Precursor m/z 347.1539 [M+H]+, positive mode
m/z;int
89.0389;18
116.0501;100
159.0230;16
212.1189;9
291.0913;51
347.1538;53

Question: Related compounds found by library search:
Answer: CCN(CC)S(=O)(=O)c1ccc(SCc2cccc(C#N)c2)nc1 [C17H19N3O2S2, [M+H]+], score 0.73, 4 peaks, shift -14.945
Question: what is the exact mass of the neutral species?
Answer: 346.1463
Question: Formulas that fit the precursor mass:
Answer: C17H22N4O2S (+0.8 ppm), C14H28F2O3S2 (+5.3 ppm), C10H27N4O5PS (+7.6 ppm); 68 CHNOPSFCl formulas within 10 ppm
Question: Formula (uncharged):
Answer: C17H22N4O2S
Question: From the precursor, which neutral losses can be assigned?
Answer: C4H8 (butene) to 291.0913
Question: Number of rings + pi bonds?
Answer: 9
Question: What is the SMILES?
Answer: Cc1nn(Cc2cccc(C#N)c2)c(C)c1S(=O)(=O)NC(C)(C)C
Question: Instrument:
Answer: Bruker timsTOF Pro 2
Question: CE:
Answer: stepped 20/40/60 eV
Question: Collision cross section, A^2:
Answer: 186.2
